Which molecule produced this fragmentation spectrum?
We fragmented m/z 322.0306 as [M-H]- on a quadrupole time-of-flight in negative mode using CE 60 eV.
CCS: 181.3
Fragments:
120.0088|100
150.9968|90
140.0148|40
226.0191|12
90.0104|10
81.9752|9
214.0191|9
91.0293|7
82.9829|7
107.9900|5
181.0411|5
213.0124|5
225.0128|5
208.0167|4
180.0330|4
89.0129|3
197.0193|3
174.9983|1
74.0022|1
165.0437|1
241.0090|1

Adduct [M-H]- -> M = 322.0306 + 1.0073 = 323.0379 Da
Elemental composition C13H10FN3O4S (+0.8 ppm, RDBE 10), picked from 88 formulas within 10 ppm.
Main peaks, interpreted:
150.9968 C6H3N2OS-, loss of C7H6FNO3
140.0148 C6H3FNO2-, loss of C7H6N2O2S
120.0088 C6H2NO2-, loss of C7H7FN2O2S
107.9900 C5H2NS-, loss of C8H7FN2O4
81.9752 C3NS-, loss of C10H9FN2O4
Annotation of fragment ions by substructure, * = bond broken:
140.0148 *c1ccc([N+](=O)[O-])cc1F
120.0088 *c1ccc([N+](=O)[O-])cc1*
The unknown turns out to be 2-fluoro-4-nitro-N-{4H,6H,7H-pyrano[4,3-d][1,3]thiazol-2-yl}benzamide; its formula is C13H10FN3O4S and its SMILES is O=C(Nc1nc2c(s1)COCC2)c1ccc([N+](=O)[O-])cc1F.
